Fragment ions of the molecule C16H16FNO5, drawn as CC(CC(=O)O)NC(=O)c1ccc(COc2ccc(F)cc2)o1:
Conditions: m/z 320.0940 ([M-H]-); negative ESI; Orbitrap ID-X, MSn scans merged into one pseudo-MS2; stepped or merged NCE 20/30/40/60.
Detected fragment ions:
mz,intensity,formula
40.019,60,C2H2N-
41.003,267,C2HO-
41.998,210,CNO-
52.019,67,C3H2N-
67.019,119,C4H3O-
82.030,116,C4H4NO-
91.019,89,C6H3O-
94.030,53,C5H4NO-
110.025,999,C5H4NO2-
122.025,129,C6H4NO2-
135.025,96,
161.041,52,C10H6FO-
163.056,197,C10H8FO-
191.051,390,C11H8FO2-
234.057,127,C12H9FNO3-
320.094,121,C16H15FNO5-
